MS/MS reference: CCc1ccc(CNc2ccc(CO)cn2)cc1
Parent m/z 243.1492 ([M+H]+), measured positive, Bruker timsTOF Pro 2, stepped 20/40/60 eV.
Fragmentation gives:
77.0395  7.3 <C6H5+>
78.0469  4.3 <C6H6+>
79.0548  2.7 <C6H7+>
91.0546  38.1 <C7H7+>
103.0546  8.9 <C8H7+>
104.0624  12.4 <C8H8+>
107.0607  3.4 <C6H7N2+>
115.0547  3.7 <C9H7+>
117.0703  11.2 <C9H9+>
119.0861  100.0 <C9H11+>
137.0712  4.8 <C7H9N2O+>
243.1498  16.5 <C15H19N2O+>
CCS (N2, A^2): 159.5
